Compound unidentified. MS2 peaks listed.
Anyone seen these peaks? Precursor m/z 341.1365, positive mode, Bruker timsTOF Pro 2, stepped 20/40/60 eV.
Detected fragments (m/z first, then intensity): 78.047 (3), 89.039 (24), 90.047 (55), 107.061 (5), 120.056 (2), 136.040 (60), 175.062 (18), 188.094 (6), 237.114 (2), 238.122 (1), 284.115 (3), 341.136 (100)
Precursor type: [M+H]+. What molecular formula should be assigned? C16H16N6O3. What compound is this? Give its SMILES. Cc1cc(C)n2nc(C(=O)N(C)Cc3cccc([N+](=O)[O-])c3)nc2n1.
